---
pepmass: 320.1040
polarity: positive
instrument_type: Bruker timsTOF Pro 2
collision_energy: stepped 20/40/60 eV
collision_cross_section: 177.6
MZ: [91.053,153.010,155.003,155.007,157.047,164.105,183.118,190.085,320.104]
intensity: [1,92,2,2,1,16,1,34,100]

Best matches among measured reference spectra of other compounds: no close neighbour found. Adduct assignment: [M+Na]+. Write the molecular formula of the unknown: C13H19N3O3S. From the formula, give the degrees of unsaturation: 6. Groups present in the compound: methoxy; urea; thiazole. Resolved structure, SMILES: COc1cnc(NC(=O)NC2(C3CCCCO3)CC2)s1.
